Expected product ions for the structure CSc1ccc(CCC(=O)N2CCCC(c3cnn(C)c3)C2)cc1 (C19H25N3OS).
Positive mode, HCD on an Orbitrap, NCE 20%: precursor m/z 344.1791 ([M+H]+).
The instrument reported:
# Major
166.1337 [C9H16N3+], 344.1783 [C19H26N3OS+]
# Minor
70.0650 [C4H8N+], 149.1072 [C9H13N2+]
